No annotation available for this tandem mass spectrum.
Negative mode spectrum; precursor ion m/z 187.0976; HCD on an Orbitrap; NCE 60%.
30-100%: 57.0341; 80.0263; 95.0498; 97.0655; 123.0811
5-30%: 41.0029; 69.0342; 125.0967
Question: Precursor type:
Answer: [M-H]-
Question: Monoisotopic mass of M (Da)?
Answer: 188.1049
Question: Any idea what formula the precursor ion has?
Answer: C9H15O4-
Question: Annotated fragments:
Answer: 125.0967 C8H13O-, 123.0811 C8H11O-, 97.0655 C6H9O-, 95.0498 C6H7O-, 69.0342 C4H5O-, 57.0341 C3H5O-, 41.0029 C2HO-
Question: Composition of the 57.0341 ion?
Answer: C3H5O-
Question: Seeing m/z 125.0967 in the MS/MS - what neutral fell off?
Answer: CH2O3
Question: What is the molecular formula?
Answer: C9H16O4
Question: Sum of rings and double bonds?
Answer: 2
Question: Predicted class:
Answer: Fatty Acyls / Fatty acids and conjugates
Question: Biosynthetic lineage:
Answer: Fatty acids; Fatty Acids and Conjugates; Dicarboxylic acids
Question: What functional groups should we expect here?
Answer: carboxylic acid; long alkyl chain
Question: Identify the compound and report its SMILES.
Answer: O=C(O)CCCCCCCC(=O)O
Question: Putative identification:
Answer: azelaic acid
Question: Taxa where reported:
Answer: Homo sapiens, Fritillaria monantha and others
